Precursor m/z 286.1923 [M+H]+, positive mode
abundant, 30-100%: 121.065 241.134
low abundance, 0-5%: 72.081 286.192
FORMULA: C17H23N3O
PRECURSOR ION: C17H24N3O+
FRAGMENTS: 241.134 C15H17N2O+; 121.065 C8H9O+
DIAGNOSTIC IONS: 121.065 = methoxybenzyl
RDBE: 8
GROUPS: methoxy; tertiary amine; benzene ring; pyridine
SMILES: COc1ccc(CN(CCN(C)C)c2ccccn2)cc1
NAME: Mepyramine
INSTRUMENT: Orbitrap ID-X
COLLISION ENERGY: NCE 20
